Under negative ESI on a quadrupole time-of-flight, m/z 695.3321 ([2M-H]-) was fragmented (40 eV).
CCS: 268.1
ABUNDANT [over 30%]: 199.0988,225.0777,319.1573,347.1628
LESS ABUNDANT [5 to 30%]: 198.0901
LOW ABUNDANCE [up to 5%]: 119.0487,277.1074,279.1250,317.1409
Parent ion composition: C38H39N12O2-
Ion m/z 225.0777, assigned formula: C12H9N4O-
Write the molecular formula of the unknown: C19H20N6O
Contained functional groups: amide, benzene ring, alkyne
Structure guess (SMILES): C#CCCC1(CCC(=O)Nc2cccc(-c3nc(C4CC4)n[nH]3)c2)N=N1
